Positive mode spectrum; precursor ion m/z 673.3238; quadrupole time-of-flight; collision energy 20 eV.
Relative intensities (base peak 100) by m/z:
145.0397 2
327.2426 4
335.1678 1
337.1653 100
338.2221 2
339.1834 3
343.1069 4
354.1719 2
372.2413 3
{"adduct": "[2M+H]+", "neutral_mass": "336.1586", "precursor_ion": "C38H41N8O4+", "fragments": "337.1653 C19H21N4O2+", "formula": "C19H20N4O2", "smiles": "CC(C)CC(=O)Nc1ccc(NC(=O)c2cnn3ccccc23)cc1"}
